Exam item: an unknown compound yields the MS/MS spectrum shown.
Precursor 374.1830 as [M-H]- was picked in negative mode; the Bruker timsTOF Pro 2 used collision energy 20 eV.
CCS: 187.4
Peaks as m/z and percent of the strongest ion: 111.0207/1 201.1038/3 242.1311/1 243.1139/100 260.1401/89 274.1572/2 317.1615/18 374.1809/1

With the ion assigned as [M-H]-, the free molecule has mass 374.1830 + 1.0073 = 375.1903.
Formula: C18H25N5O4, -1.0 ppm, RDBE 9 (one of 58 candidates at 10 ppm).
Given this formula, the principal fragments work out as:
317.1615 C16H21N4O3-, loss of C2H3NO
260.1401 C14H18N3O2-, loss of C4H6N2O2
243.1139 C14H15N2O2-, loss of C4H9N3O2
201.1038 C12H13N2O-, loss of C6H11N3O3
These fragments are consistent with 3-methyl-1-[2-({2-[(methylcarbamoyl)amino]-2-oxoethyl}[(1-phenylcyclopropyl)methyl]amino)acetyl]urea, C18H25N5O4 (CNC(=O)NC(=O)CN(CC(=O)NC(=O)NC)CC1(c2ccccc2)CC1).
